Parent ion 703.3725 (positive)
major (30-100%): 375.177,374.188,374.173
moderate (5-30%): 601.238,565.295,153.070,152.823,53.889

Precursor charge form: [2M+H]+. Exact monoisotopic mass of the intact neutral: 351.1834. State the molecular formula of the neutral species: C22H25NO3. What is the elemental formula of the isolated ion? C44H51N2O6+. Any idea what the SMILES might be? O=C(CCc1cccc2c1OCO2)N1CCCC1CCc1ccccc1. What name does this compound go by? 3-(1,3-dioxaindan-4-yl)-1-[2-(2-phenylethyl)pyrrolidin-1-yl]propan-1-one. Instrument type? Bruker timsTOF Pro 2. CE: 60 eV. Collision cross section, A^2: 249.7.
